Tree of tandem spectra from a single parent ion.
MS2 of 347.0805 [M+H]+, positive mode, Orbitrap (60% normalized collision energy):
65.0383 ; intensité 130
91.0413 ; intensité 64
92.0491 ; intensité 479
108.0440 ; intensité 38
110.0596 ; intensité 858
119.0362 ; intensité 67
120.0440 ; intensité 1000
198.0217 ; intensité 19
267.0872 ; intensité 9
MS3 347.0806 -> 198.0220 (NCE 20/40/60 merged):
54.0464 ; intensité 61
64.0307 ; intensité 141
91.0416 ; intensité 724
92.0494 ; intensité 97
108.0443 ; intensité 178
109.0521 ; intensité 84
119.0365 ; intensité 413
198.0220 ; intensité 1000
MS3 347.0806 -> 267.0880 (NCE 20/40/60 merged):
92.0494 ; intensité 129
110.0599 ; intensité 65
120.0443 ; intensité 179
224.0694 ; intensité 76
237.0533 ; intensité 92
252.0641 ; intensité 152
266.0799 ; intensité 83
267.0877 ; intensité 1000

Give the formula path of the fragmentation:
C15H15N4O4S+ -(C7H7N3O)-> C8H8NO3S+
C15H15N4O4S+ -(CH4O2S)-> C14H11N4O2+
From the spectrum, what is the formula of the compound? C15H14N4O4S
Elucidated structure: Cc1noc2ncc(NC(=O)c3cccc(NS(C)(=O)=O)c3)cc12
